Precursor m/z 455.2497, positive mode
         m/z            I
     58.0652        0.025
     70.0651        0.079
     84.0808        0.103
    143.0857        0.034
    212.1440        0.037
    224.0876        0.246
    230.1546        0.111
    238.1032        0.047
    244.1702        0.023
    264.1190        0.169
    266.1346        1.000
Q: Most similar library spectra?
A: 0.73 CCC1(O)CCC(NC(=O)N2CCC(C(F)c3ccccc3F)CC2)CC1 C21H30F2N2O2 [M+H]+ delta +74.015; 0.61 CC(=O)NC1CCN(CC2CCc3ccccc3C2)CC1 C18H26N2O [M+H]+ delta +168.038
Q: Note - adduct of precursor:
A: [M+H]+
Q: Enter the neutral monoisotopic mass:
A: 454.2420
Q: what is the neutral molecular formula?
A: C30H31FN2O
Q: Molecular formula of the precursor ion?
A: C30H32FN2O+
Q: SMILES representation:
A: c1cc(-n2cc(CCCCN3CCC4(CC3)OCc3ccccc34)c3ccccc32)ccc1F
Q: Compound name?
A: Siramesine
Q: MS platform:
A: Orbitrap ID-X
Q: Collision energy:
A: 45% (normalized)
